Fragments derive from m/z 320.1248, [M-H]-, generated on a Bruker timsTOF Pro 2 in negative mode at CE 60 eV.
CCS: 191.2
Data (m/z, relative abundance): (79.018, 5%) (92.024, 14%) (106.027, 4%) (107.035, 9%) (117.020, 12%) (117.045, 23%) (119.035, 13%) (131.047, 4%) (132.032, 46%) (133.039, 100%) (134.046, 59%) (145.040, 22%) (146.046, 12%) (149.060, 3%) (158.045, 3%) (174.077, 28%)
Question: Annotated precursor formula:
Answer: C16H14N7O-
Question: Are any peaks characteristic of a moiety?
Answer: 134.046 = deprotonated adenine
Question: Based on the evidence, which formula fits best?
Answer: C16H15N7O
Question: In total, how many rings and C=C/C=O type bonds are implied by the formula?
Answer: 13
Question: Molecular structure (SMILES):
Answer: O=c1[nH]c2ccc(CNc3ncnc4c3ncn4C3CC3)cc2[nH]1
